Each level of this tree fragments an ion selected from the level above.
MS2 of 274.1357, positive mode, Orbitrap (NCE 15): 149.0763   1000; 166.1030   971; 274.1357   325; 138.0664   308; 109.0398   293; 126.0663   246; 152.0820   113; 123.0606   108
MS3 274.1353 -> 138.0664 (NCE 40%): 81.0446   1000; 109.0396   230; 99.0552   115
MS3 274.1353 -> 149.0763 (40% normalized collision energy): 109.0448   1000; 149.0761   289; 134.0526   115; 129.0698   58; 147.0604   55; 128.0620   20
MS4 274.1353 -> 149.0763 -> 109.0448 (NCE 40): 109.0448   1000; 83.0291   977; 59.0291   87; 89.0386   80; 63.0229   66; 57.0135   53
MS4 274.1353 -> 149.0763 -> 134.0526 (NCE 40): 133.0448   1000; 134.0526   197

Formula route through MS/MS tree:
C15H17FN3O+ -(C9H9F)-> C6H8N3O+
C15H17FN3O+ -(C5H7N3O)-> C10H10F+ -(C3H4)-> C7H6F+
C15H17FN3O+ -(C5H7N3O)-> C10H10F+ -(CH3)-> C9H7F+
1. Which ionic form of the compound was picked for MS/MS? [M+H]+
2. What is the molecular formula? C15H16FN3O
3. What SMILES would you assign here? CC1(c2ccc(F)cc2)CC1NC(=O)Cc1ccn[nH]1
